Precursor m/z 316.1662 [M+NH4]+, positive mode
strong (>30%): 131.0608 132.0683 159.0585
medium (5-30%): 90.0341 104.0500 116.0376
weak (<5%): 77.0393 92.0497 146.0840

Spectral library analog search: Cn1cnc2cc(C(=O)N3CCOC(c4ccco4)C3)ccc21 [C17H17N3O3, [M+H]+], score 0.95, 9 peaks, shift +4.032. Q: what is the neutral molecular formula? C17H18N2O3. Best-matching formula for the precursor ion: C17H22N3O3+. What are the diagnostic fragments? 77.0393 = phenyl. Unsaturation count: 10. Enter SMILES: O=C1OCCN1c1ccc(CNCc2cccc(O)c2)cc1. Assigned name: 3-[4-({[(3-hydroxyphenyl)methyl]amino}methyl)phenyl]-1,3-oxazolidin-2-one. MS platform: Bruker timsTOF Pro 2. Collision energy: 60 eV. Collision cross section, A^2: 174.9.
